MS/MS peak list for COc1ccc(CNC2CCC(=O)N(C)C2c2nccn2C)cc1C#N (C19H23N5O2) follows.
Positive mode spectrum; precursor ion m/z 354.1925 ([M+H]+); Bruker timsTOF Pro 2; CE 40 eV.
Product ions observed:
Large, > 30 %: m/z 146.061 [C9H8NO+]
Medium, 5–30 %: m/z 83.060 [C4H7N2+],91.054 [C7H7+],95.060 [C5H7N2+],119.049 [C8H7O+],150.103 [C8H12N3+]
Small, ≤ 5 %: m/z 240.114 [C14H14N3O+]
Ion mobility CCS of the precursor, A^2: 182.3
